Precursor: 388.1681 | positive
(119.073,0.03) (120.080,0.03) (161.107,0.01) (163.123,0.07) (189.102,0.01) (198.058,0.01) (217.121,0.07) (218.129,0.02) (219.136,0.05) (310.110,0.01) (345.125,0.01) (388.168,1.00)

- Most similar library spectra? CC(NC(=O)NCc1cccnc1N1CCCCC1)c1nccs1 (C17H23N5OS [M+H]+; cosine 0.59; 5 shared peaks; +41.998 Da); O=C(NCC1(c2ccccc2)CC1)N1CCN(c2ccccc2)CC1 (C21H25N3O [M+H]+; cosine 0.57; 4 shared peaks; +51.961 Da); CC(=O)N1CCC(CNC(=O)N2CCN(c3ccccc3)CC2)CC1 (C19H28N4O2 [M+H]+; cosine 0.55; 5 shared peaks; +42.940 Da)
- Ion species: [M+H]+
- Formula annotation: C20H25N3O3S
- Index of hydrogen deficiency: 10
- Can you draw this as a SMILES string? Cc1ccc(C)c(S(=O)(=O)NCC(=O)N2CCN(c3ccccc3)CC2)c1
- Instrument: Orbitrap ID-X
- Which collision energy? NCE 20%
